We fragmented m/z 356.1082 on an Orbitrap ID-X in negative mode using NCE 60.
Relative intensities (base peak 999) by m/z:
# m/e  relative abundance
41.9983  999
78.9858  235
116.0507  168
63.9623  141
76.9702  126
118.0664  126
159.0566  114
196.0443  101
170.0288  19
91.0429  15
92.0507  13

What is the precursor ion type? [M-H]-. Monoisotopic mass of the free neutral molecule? 357.1147. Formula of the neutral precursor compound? C18H19N3O3S. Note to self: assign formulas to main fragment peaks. 116.0507 C8H6N-, 78.9858 CH3O2S-, 41.9983 CNO-. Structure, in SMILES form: CC(NC(=O)c1cccc(CC#N)c1)c1ccccc1NS(C)(=O)=O.
